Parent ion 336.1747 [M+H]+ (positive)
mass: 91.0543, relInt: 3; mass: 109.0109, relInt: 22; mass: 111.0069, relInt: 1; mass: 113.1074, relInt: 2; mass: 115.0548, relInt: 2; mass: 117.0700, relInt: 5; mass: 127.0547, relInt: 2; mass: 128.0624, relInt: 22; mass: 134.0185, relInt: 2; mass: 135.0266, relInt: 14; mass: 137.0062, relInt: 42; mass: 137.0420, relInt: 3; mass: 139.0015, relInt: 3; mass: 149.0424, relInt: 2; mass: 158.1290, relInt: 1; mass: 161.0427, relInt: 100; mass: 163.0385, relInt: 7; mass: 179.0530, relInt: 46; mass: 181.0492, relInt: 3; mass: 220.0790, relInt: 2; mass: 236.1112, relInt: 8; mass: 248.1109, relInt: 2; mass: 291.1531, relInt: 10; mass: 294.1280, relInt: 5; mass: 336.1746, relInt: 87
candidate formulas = C17H22F5N (+0.5 ppm), C14H26FN3O3S (-1.4 ppm), C17H25N3O2S (+2.0 ppm), C9H21F4N7O2 (-5.6 ppm), C22H25NS (-10.0 ppm); 36 CHNOPSFCl formulas within 10 ppm
formula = C17H25N3O2S
name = 2-{4-[2-(propan-2-ylsulfanyl)benzoyl]-1,4-diazepan-1-yl}acetamide
smiles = CC(C)Sc1ccccc1C(=O)N1CCCN(CC(N)=O)CC1
instrument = Bruker timsTOF Pro 2
collision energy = stepped 20/40/60 eV
ccs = 174.8
